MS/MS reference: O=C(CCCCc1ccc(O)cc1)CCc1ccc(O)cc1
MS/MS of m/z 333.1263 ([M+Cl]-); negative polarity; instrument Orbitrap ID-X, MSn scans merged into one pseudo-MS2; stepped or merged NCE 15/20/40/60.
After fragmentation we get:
peak_list = [(93.0346, 7), (106.0424, 21), (191.1074, 100), (203.1073, 4), (297.1478, 52), (333.1246, 4)]
